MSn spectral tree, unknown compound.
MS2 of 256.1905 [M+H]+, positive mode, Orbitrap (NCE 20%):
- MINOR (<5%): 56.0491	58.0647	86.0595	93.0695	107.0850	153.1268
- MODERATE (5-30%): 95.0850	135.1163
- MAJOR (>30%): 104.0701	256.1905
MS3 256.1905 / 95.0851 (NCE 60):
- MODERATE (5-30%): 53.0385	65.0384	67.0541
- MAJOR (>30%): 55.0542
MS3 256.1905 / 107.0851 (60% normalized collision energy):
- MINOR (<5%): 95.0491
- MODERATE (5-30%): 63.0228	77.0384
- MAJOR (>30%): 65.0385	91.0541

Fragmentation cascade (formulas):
C14H26NO3+, minus C7H15NO3 gives C7H11+
C14H26NO3+, minus C6H15NO3 gives C8H11+
FORMULA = C14H25NO3
SMILES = C1COCC[N+]1([O-])C1CC(C(=C)C)CCC1(C)O
